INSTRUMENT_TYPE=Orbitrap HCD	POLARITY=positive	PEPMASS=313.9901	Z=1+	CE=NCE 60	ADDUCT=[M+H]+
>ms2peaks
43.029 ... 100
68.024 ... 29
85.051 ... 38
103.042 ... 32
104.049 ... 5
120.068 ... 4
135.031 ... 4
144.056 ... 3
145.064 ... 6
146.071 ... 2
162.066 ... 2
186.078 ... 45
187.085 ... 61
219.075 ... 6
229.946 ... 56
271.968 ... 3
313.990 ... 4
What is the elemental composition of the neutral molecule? C9H8IN5. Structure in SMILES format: c1cc(-c2nc(N)nc(N)n2)ccc1I.
